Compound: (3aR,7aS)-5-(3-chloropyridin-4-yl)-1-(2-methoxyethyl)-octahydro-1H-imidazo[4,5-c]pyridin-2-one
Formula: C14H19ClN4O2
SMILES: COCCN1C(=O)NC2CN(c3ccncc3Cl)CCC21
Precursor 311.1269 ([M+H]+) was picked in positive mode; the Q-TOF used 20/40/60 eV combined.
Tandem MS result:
strong (>30%): 311.128 [C14H20ClN4O2+]
medium (5-30%): 139.006 [C6H4ClN2+] 141.022 [C6H6ClN2+] 167.038 [C8H8ClN2+] 193.053 [C10H10ClN2+] 279.101 [C13H16ClN4O+]
weak (<5%): 111.995 [C5H3ClN+] 113.003 114.011 [C5H5ClN+] 128.014 129.022 [C5H6ClN2+] 139.087 [C7H11N2O+] 180.036 181.053 [C9H10ClN2+] 191.038 [C10H8ClN2+] 208.028 [C9H7ClN3O+] 236.059 [C11H11ClN3O+]
CCS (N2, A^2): 165.4
